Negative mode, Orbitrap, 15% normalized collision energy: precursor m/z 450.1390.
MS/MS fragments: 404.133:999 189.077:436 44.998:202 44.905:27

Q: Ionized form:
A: [M+HCOO]-
Q: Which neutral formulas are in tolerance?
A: C13H20FN7O7 (-0.1 ppm), C19H18F3N5O2 (-1.1 ppm), C18H25F2NO5S (-3.3 ppm), C20H23NO8 (-3.9 ppm); 69 CHNOPSFCl formulas within 5 ppm
Q: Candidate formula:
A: C19H18F3N5O2
Q: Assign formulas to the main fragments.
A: 404.133 C19H17F3N5O2-; 189.077 C9H9N4O-
Q: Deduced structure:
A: c1(C)cc(C)nn1-c1ccc(=O)n(CCNC(=O)c2cccc(C(F)(F)F)c2)n1
